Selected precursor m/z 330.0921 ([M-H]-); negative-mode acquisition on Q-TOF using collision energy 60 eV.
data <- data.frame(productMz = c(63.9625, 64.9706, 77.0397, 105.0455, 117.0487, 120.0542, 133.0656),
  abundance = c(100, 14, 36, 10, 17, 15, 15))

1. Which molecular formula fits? C16H17N3O3S
2. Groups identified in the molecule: amide, sulfonamide, benzene ring, pyridine
3. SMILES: c1ccnc(CNS(=O)(=O)C2CN(C(=O)c3ccccc3)C2)c1
